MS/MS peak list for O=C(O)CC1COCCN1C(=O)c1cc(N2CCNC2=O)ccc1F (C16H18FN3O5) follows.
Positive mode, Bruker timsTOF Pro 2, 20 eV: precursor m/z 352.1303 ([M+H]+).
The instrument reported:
mass = [207.057, 292.109, 334.120, 352.130, 250.099, 225.068]
intensity = [100, 78, 37, 26, 12, 8]
CCS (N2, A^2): 175.2
